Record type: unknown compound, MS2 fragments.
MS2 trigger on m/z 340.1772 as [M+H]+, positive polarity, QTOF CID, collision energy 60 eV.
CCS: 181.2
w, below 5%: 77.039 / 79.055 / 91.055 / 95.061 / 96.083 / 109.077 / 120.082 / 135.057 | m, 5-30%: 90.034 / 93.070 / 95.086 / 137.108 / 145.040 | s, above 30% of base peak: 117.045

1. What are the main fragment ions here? 145.040 C8H5N2O+; 137.108 C8H13N2+; 117.045 C7H5N2+; 95.086 C7H11+; 93.070 C7H9+
2. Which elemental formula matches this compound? C18H21N5O2
3. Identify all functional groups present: amide; pyrimidine
4. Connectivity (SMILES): N(C(=O)c1cc2cccn2cn1)C1(c2noc(C)n2)CCCCCC1
